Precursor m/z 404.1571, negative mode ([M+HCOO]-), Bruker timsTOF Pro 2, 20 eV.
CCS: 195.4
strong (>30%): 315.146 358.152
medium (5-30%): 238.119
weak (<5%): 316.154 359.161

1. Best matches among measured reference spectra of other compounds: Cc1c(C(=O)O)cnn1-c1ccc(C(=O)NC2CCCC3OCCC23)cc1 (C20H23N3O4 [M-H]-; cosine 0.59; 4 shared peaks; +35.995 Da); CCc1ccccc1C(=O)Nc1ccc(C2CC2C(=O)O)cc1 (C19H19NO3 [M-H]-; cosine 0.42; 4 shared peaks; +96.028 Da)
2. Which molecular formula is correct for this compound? C17H21N5O4
3. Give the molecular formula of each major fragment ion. 358.152 C17H20N5O4-, 315.146 C16H19N4O3-
4. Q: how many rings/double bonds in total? 10
5. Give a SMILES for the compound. CNC(=O)C12CCOCC1CN(C(=O)Cn1nc3ccccn3c1=O)C2
